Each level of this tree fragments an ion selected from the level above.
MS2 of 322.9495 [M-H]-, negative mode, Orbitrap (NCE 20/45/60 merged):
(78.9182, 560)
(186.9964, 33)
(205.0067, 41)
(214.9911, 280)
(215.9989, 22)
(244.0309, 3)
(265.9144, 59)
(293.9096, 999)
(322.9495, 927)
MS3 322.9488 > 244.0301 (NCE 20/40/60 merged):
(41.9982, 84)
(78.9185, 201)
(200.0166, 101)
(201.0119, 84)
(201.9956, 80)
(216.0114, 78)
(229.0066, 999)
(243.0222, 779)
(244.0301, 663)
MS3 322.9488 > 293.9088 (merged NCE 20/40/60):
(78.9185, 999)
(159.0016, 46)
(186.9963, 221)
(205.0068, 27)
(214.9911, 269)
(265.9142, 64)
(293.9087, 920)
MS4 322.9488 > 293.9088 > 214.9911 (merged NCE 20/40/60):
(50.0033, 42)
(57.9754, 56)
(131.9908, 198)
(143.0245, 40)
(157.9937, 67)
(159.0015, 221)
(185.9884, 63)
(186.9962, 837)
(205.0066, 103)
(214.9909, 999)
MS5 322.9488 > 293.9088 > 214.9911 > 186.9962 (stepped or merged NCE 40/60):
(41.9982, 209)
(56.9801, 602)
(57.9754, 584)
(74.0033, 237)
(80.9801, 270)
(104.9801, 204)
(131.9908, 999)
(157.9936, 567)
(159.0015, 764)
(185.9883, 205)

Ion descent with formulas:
C12H8BrN2O2S- -(Br)-> C12H8N2O2S-
C12H8BrN2O2S- -(C2H5)-> C10H3BrN2O2S- -(Br)-> C10H3N2O2S- -(CO)-> C9H3N2OS-
Formula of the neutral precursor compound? C12H9BrN2O2S
What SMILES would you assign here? CCOc1c(Br)ccc2c1sc1nc[nH]c(=O)c12
